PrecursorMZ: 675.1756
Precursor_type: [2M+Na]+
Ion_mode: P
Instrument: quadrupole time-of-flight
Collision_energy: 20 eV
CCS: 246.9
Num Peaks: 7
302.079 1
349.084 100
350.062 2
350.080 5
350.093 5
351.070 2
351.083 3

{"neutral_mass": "326.0936", "formula": "C14H18N2O5S"}
